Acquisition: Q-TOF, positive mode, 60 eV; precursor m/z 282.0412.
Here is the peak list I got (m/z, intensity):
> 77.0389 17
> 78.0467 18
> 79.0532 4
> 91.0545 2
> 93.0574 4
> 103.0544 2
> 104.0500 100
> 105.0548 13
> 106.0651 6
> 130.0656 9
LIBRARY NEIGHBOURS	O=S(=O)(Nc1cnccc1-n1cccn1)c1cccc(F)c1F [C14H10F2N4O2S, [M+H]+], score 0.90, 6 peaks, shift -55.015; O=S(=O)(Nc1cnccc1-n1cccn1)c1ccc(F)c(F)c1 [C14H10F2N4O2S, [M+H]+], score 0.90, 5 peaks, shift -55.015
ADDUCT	[M+H]+
CANDIDATE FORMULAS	C10H10F3NO3S (+2.0 ppm), C13H4FN5O2 (-3.5 ppm), C8H7F4N5S (-6.8 ppm), C7H10Cl2FN7 (-7.0 ppm), C12H9ClFN3O2 (-10.0 ppm); 42 CHNOPSFCl formulas within 10 ppm
FORMULA	C10H10F3NO3S
PRECURSOR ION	C10H11F3NO3S+
FRAGMENTS	130.0656 C9H8N+; 106.0651 C7H8N+; 104.0500 C7H6N+; 93.0574 C6H7N+; 78.0467 C6H6+; 77.0389 C6H5+
RDBE	5
GROUPS	sulfone; alcohol; aniline nitrogen; benzene ring; trifluoromethyl
SMILES	C1C(O)CN1c1ccccc1S(=O)(=O)C(F)(F)F
NAME	1-(2-trifluoromethanesulfonylphenyl)azetidin-3-ol
